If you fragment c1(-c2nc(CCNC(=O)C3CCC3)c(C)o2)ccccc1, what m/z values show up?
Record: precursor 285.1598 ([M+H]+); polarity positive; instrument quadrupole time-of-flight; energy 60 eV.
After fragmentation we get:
# Ion m/z, Abund, label
105.034, 100, 
77.039, 63, C6H5+
104.050, 49, 
83.050, 33, C5H7O+
91.055, 6, 
159.092, 5, C10H11N2+
145.078, 5, C9H9N2+
144.082, 4, C10H10N+
CCS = 168.9
